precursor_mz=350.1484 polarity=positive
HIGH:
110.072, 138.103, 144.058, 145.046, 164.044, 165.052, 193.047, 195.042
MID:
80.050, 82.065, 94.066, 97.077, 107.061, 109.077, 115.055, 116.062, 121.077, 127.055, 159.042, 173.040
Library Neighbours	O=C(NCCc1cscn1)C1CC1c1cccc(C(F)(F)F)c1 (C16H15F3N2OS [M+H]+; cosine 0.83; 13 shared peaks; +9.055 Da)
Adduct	[M+H]+
Candidate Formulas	C8H19F4N9S (-2.6 ppm), C18H18F3N3O (+2.7 ppm), C9H24FN5O6S (-5.8 ppm); 62 CHNOPSFCl formulas within 10 ppm
Formula	C18H18F3N3O
Smiles	Cn1nc2c(c1NC(=O)C1CC1c1ccccc1C(F)(F)F)CCC2
Instrument	Bruker timsTOF Pro 2
Collision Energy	60 eV
Ccs	177.9
